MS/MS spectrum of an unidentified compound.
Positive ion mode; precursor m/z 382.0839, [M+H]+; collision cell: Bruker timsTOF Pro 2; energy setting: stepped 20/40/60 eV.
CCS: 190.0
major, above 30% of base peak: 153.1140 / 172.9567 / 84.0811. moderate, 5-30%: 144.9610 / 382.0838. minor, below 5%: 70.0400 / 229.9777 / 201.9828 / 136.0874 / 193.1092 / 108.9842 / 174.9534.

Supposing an [M+H]+ ion, M works out to 382.0839 - 1.0073 = 381.0766 Da.
158 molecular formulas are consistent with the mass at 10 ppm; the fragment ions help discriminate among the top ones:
C12H12FN9O3S -0.4 ppm, 100%
C11H14ClF2N7O4 +0.6 ppm, 100%
C16H17Cl2N5O2 +1.8 ppm, 100%
Result: C16H17Cl2N5O2 (+1.8 ppm, RDBE 10). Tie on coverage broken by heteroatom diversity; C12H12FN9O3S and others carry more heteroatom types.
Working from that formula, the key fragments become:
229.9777 C9H6Cl2NO2+, loss of C7H12N4
201.9828 C8H6Cl2NO+, loss of C8H12N4O
172.9567 C7H3Cl2O+, loss of C9H15N5O
153.1140 C7H13N4+, loss of C9H5Cl2NO2
144.9610 C6H3Cl2+, loss of C10H15N5O2
136.0874 C7H10N3+, loss of C9H8Cl2N2O2
84.0811 C5H10N+, loss of C11H8Cl2N4O2; tetrahydropyridinium (piperidine type)
70.0400 C2H4N3+, loss of C14H14Cl2N2O2
Output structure C1CCCC(c2nc[nH]n2)N1C(=O)CNC(=O)c1ccc(Cl)c(Cl)c1, formula C16H17Cl2N5O2.
